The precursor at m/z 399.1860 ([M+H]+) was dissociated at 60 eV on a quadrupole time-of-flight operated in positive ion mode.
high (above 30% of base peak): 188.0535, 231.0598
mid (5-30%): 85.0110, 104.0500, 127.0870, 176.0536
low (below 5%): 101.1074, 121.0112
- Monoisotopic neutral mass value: 398.1776
- Main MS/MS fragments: 231.0598 C12H11N2OS+, 188.0535 C11H10NS+, 176.0536 C10H10NS+, 127.0870 C6H11N2O+, 104.0500 C7H6N+
- Fragment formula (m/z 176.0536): C10H10NS+
- Precursor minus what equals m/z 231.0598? C9H16N2O
- What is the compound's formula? C21H26N4O2S
- Rings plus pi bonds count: 11
- Functional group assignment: amide, urea, benzene ring, thiazole
- Structure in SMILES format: Cc1nc(-c2ccccc2)sc1CNC(=O)N1CCCN(C(=O)C2CC2)CC1
